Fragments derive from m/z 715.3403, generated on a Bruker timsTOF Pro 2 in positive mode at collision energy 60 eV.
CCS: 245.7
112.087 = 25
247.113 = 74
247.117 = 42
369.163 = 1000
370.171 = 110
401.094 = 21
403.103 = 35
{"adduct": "[2M+Na]+", "formula": "C16H22N6O3", "fragments": "247.117 C10H16N4NaO2+", "groups": "amide, morpholine, pyrazole", "smiles": "N(CC1CN(C(=O)c2cc(CC)n[nH]2)CCO1)c1nccn(C)c1=O"}
